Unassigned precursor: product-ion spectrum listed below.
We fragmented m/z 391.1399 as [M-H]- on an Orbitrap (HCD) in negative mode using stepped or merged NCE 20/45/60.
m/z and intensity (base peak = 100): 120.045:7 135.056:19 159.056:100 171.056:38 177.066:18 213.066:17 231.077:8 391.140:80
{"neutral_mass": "392.1485", "precursor_ion": "C21H19N4O4-", "formula": "C21H20N4O4", "smiles": "CN1C(=O)COc2cc(NC(=O)CCCc3nc(=O)c4ccccc4[nH]3)ccc21"}
